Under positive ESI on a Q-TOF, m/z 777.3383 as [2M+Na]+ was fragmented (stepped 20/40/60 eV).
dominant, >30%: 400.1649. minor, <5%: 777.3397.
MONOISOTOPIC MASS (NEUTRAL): 377.1739. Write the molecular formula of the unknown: C22H23N3O3.
